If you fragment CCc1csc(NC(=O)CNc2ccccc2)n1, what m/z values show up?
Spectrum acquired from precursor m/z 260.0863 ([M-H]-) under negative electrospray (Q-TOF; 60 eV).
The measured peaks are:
          mz    INTENSITY        label
--------------------------------------
     97.9943          100     C3H2N2S-
    117.0452           39
    174.0674            9
     92.0501            6       C6H6N-
     70.9835            6
    126.0253            6     C5H6N2S-
     65.0160            6
    127.0335            4     C5H7N2S-
